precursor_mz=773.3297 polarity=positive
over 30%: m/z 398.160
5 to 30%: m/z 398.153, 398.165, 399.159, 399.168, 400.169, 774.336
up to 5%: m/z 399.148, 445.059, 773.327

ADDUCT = [2M+Na]+
FORMULA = C21H21N5O2
INSTRUMENT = Bruker timsTOF Pro 2
COLLISION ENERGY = 20 eV
CCS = 274.1
